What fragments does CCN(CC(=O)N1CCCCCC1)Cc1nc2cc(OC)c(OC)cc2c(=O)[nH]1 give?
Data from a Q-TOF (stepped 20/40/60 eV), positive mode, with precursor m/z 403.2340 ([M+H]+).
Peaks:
30-100%: 403.2356 [C21H31N4O4+] / 276.1350 [C14H18N3O3+] / 219.0774 [C11H11N2O3+]
5-30%: 197.1659 [C11H21N2O+] / 192.0666 / 190.0524 / 189.0669 [C10H9N2O2+] / 112.1130 [C7H14N+]
